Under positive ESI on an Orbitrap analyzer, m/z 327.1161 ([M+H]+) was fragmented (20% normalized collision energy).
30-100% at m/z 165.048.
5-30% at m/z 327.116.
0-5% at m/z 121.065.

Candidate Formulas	C18H18N2O2S (-0.2 ppm), C16H20FO4P (+1.5 ppm), C15H22ClF3S (+1.7 ppm), C14H21ClF2O4 (-2.5 ppm), C11H15FN8OS (+4.5 ppm); 31 CHNOPSFCl formulas within 5 ppm
Formula	C18H18N2O2S
Fragments	165.048 C8H9N2S+
Diagnostic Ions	121.065 = methoxybenzyl
Rdbe	11
Smiles	COc1ccc(CCC(=O)Nc2nc3ccc(C)cc3s2)cc1
